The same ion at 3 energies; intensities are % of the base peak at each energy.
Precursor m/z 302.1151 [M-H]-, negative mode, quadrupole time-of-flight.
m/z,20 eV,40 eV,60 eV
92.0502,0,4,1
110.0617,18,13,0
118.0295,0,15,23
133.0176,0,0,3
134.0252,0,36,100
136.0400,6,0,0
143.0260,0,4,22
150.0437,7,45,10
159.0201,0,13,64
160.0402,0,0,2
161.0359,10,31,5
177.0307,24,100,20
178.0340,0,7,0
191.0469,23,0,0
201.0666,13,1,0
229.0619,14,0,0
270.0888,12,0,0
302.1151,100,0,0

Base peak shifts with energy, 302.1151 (C15H16N3O4-) first, then 134.0252 (C7H4NO2-) at the top of the ramp.
Which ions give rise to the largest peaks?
270.0888 C14H12N3O3-, 191.0469 C9H7N2O3-, 177.0307 C8H5N2O3-, 161.0359 C8H5N2O2-, 159.0201 C8H3N2O2-, 150.0437 C7H6N2O2-, 143.0260 C8H3N2O-, 134.0252 C7H4NO2-
Molecular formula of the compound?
C15H17N3O4
Give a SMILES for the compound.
COc1ccc(C(N)=O)cc1NC(=O)Cc1c(C)noc1C
Compound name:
3-[2-(3,5-dimethyl-1,2-oxazol-4-yl)acetamido]-4-methoxybenzamide
